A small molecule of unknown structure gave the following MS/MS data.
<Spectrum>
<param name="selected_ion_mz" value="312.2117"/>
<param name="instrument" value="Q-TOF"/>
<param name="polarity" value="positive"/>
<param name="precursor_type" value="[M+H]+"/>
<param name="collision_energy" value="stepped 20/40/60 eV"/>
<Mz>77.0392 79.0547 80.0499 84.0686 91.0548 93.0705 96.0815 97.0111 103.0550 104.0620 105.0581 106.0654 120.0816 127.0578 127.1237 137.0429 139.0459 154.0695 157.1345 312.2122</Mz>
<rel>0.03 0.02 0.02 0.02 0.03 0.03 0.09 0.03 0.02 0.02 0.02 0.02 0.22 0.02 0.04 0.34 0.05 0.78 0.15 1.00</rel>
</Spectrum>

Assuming [M+H]+, what neutral mass results? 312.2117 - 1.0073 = 311.2044 Da.
Considering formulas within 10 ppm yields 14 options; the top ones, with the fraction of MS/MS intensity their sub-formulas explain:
C21H26FN -1.6 ppm, 26%
C16H29N3OS +4.1 ppm, 98%
C18H27F2NO -5.3 ppm, 26%
C13H25N7O2 -8.2 ppm, 36%
C17H30NO2P +9.7 ppm, 26%
m/z 154.0695 unexplained by C13H25N7O2; explained by C16H29N3OS as C8H12NS+.
The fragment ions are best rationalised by C16H29N3OS (delta +4.1 ppm, RDBE 4).
Proposed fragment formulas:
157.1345 C8H17N2O+, loss of C8H13NS
154.0695 C8H12NS+, loss of C8H18N2O
139.0459 C7H9NS+, loss of C9H21N2O
137.0429 C8H9S+, loss of C8H21N3O
127.1237 C7H15N2+, loss of C9H15NOS
120.0816 C8H10N+, loss of C8H20N2OS
96.0815 C6H10N+, loss of C10H20N2OS
93.0705 C7H9+, loss of C9H21N3OS
Which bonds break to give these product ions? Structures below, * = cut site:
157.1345 *N1CCN(C(CC)CO)CC1
154.0695 *Cc1cnc(C(C)(C)C)s1
139.0459 *c1cnc(C(C)(C)C)s1
127.1237 *C(CC)N1CCN(*)CC1
Annotated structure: 2-{4-[(2-tert-butyl-1,3-thiazol-5-yl)methyl]piperazin-1-yl}butan-1-ol (C16H29N3OS), c1(C(C)(C)C)ncc(CN2CCN(C(CC)CO)CC2)s1
